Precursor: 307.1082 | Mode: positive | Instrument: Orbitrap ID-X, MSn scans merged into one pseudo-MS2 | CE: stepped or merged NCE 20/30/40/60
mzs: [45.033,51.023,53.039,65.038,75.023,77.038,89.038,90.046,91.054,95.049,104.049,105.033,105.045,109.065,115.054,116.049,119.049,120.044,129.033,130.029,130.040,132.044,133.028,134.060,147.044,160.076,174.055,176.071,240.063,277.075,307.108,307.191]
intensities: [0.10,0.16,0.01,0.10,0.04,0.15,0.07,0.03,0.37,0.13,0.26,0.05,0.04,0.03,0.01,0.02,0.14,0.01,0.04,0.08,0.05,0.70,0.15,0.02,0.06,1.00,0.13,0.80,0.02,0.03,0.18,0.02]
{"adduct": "[M+H-H2O]+", "formula": "C18H16N2O4", "diagnostic_ions": "91.054 = benzyl/tropylium, 77.038 = phenyl", "rdbe": "12", "smiles": "c1cccc2c1C(O)N(CCN1C(=O)c3ccccc3C1O)C2=O"}
